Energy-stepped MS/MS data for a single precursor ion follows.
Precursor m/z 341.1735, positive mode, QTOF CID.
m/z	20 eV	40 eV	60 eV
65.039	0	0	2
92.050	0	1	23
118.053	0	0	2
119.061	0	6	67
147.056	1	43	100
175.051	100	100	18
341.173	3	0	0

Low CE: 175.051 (C9H7N2O2+) most intense. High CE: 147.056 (C8H7N2O+) most intense.
What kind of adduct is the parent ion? [M+H]+. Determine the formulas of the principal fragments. 175.051 C9H7N2O2+, 147.056 C8H7N2O+, 119.061 C7H7N2+, 92.050 C6H6N+. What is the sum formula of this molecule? C17H20N6O2. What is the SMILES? n1(CC2CCN(C(=O)c3ccc4[nH]c(=O)n(C)c4c3)CC2)cncn1. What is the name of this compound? 1-methyl-6-{4-[(1H-1,2,4-triazol-1-yl)methyl]piperidine-1-carbonyl}-2,3-dihydro-1H-1,3-benzodiazol-2-one.
